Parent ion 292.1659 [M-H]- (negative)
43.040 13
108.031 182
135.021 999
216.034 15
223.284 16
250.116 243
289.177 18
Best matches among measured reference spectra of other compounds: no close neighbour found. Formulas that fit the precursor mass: C10H24ClN7O (+0.3 ppm), C15H23N3O3 (-2.6 ppm), C8H20FN9O2 (+2.7 ppm), C15H26ClF2N (+3.4 ppm), C12H24FN3O4 (-6.5 ppm); 14 CHNOPSFCl formulas within 10 ppm. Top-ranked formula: C15H23N3O3. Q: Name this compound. 2-amino-2-(oxan-4-yl)-N-(5-propoxypyridin-3-yl)acetamide. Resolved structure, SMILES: CCCOc1cncc(NC(=O)C(N)C2CCOCC2)c1. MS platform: Bruker timsTOF Pro 2. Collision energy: 40 eV. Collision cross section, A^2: 185.1.
